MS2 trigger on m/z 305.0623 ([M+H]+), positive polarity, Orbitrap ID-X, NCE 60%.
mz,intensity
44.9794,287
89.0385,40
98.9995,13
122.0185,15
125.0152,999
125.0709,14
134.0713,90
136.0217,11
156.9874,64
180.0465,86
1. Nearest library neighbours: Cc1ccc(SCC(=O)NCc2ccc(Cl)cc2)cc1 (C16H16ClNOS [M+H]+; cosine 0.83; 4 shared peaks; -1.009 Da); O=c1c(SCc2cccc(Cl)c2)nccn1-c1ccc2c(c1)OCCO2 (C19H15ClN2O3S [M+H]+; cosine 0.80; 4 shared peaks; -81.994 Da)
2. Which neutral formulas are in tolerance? C14H13ClN4S (+0.3 ppm), C10H18ClFO5S (+0.9 ppm), C10H12N2O9 (+2.4 ppm), C17H6F2N4 (-3.4 ppm); 33 CHNOPSFCl formulas within 5 ppm
3. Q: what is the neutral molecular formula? C14H13ClN4S
4. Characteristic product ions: 125.0152 = chlorobenzyl
5. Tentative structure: Cc1cc(C)n2c(SCc3ccccc3Cl)nnc2n1
